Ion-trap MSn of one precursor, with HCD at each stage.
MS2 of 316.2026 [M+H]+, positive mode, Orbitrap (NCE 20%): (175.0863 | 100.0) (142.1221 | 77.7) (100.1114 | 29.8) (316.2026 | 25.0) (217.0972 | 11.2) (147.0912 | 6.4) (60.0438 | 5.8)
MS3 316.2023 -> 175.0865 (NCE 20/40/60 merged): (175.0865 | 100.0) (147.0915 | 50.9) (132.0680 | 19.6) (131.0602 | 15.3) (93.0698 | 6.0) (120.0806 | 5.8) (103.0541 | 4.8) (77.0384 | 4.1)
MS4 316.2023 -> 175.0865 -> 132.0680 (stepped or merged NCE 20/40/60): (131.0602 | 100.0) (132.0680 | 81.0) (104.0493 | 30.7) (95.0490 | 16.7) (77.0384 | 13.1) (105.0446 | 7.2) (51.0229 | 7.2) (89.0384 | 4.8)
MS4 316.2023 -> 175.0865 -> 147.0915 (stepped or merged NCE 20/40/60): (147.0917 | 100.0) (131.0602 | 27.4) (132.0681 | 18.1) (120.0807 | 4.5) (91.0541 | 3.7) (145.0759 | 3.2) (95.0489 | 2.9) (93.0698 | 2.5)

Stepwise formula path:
C18H26N3O2+ -(C8H15NO)-> C10H11N2O+ -(C2H3O)-> C8H8N2+
C18H26N3O2+ -(C8H15NO)-> C10H11N2O+ -(CO)-> C9H11N2+
1. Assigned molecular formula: C18H25N3O2
2. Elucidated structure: Cc1cc2c(cc1C)NC(CC(=O)NC1CCCCC1)C(=O)N2
